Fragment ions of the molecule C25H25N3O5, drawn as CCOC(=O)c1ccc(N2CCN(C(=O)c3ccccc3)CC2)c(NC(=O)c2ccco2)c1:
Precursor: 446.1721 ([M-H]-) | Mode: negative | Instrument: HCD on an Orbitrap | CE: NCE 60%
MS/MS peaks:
231.0764 100 C12H11N2O3-
255.0765 80 C14H11N2O3-
189.0661 66 C10H9N2O2-
203.0451 49 C10H7N2O3-
